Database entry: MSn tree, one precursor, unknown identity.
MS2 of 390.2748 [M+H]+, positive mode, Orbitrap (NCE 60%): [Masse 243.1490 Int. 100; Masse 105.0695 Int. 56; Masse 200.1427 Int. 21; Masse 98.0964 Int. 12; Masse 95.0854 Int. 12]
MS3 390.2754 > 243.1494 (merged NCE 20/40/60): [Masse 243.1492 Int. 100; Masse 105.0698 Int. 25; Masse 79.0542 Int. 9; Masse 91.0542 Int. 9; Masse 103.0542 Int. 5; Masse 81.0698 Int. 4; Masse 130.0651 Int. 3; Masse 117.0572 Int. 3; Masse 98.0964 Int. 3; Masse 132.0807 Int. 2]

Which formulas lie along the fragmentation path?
C22H36N3O3+ -(C7H17NO2)-> C15H19N2O+
FORMULA	C22H35N3O3
SMILES	CC1CC(CNC(=O)NCC2CCN(CC(O)c3ccccc3)CC2)CCO1
